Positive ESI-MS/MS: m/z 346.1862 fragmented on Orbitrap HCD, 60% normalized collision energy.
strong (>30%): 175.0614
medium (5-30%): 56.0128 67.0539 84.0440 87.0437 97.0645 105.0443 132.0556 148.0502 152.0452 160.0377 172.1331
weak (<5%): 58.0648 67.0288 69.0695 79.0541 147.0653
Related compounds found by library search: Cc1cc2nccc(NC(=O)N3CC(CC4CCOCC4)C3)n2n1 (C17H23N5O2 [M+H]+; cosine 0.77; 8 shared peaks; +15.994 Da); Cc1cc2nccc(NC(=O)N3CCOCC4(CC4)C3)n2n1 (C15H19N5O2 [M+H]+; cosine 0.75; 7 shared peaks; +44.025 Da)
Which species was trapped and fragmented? [M+H]+
Formulas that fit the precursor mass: C17H23N5O3 (-3.4 ppm), C15H22F3N5O (+3.7 ppm), C9H25ClFN9O2 (-4.2 ppm); 19 CHNOPSFCl formulas within 5 ppm
Proposed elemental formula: C17H23N5O3
Give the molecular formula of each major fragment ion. 175.0614 C8H7N4O+; 160.0377 C7H4N4O+; 97.0645 C6H9O+; 84.0440 C4H6NO+; 56.0128 C2H2NO+
Candidate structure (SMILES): Cc1cc2nccc(NC(=O)N3CC(C)OC4(CCOCC4)C3)n2n1
